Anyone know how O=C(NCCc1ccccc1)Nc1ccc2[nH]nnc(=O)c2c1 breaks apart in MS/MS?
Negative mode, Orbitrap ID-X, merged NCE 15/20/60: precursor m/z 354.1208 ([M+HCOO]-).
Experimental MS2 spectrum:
ProductMz & norm. int. % & Ion \\
104.037 & 3 &  \\
105.045 & 22 &  \\
132.032 & 31 &  \\
133.040 & 5 &  \\
161.046 & 64 & C7H5N4O- \\
308.114 & 100 & C16H14N5O2- \\
